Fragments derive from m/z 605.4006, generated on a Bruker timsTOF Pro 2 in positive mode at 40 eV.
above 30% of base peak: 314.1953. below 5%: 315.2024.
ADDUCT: [2M+Na]+
FORMULA: C15H25N5O
FRAGMENTS: 314.1953 C15H25N5NaO+
